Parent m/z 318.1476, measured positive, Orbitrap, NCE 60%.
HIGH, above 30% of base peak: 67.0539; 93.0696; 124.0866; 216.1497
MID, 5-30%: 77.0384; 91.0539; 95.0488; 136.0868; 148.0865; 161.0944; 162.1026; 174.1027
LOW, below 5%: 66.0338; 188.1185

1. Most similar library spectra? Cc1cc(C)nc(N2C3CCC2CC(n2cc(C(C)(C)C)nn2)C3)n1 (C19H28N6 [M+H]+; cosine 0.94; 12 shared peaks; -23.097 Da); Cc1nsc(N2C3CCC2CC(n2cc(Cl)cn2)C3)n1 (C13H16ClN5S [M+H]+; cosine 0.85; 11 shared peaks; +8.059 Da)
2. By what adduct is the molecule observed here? [M+H]+
3. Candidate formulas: C16H20ClN5 (-1.3 ppm), C15H24ClNO4 (+3.0 ppm), C13H26ClF2NOS (+3.6 ppm), C19H18F3N (+3.8 ppm), C13H21ClFN5O (-4.9 ppm); 21 CHNOPSFCl formulas within 5 ppm
4. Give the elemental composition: C16H20ClN5
5. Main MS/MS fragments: 124.0866 C6H10N3+, 93.0696 C7H9+, 67.0539 C5H7+
6. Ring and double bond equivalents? 9
7. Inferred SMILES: Cc1ncnc(N2C3CCC2CC(n2cc(Cl)cn2)C3)c1C
